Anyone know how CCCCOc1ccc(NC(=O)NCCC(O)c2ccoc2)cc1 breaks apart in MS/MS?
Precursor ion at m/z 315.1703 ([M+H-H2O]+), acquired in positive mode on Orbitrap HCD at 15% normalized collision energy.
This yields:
less abundant, 5-30%: [246.0292]
abundant, >30%: [107.0488 [C7H7O+] 124.0754 [C7H10NO+] 221.1286 [C12H17N2O2+] 315.1713]
